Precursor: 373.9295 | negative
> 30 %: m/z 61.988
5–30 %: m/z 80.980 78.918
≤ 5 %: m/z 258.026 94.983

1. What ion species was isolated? [M+Cl]-
2. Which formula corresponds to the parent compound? C10H14BrNO3S2
3. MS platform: Orbitrap ID-X
4. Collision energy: NCE 60
